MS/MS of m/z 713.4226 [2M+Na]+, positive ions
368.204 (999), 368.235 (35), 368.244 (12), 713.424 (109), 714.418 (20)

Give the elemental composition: C18H27N5O2
In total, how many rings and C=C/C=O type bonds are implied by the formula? 8
Instrument: Bruker timsTOF Pro 2
Collision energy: 20 eV
Collision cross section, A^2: 286.5
